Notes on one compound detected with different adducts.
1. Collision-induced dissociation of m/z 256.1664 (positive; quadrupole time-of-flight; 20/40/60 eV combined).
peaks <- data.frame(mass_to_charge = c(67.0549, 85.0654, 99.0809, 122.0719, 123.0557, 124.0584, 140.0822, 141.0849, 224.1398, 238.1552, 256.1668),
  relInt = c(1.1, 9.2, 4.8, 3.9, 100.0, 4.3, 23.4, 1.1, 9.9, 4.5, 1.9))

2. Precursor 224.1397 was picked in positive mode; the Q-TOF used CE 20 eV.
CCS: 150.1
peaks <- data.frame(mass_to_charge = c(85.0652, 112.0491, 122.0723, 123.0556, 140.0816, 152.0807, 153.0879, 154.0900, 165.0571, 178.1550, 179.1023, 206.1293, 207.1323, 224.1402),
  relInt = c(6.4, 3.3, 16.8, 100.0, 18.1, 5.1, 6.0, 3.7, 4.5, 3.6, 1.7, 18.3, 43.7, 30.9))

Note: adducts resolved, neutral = 255.1591 from 256.1664 as [M+H]+, 255.1586 from 224.1397 as [M+H-CH3OH]+.
- Write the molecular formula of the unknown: C12H21N3O3
- Annotate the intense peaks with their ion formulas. from the [M+H]+ precursor, 224.1398 C11H18N3O2+; 140.0822 C6H10N3O+; 123.0557 C6H7N2O+; 99.0809 C6H11O+; 85.0654 C5H9O+
- Any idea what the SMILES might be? COCC(C)(CCO)NC(=O)c1n[nH]c(C)c1C
